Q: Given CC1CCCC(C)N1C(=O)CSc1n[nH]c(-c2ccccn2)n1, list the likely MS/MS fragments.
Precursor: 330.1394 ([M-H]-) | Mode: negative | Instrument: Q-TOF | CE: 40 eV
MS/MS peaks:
```
	112.982, 3
	145.053, 6 (C7H5N4-)
	148.010, 52
	157.050, 4
	161.016, 8
	176.017, 31
	189.024, 100 (C8H5N4S-)
	217.019, 71 (C9H5N4OS-)
```
Collision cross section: 181.5
